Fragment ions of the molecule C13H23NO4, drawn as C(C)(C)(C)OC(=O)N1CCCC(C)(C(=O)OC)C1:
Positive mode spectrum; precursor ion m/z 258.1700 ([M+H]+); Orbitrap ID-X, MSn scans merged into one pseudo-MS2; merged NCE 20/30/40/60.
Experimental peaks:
dominant [over 30%]: [202.1072 [C9H16NO4+] 156.1018 [C8H14NO2+]]
intermediate [5 to 30%]: [124.0757 [C7H10NO+] 112.1121 [C7H14N+] 98.0965 [C6H12N+] 97.0886 [C6H11N+] 96.0808 [C6H10N+] 84.0807 [C5H10N+]]
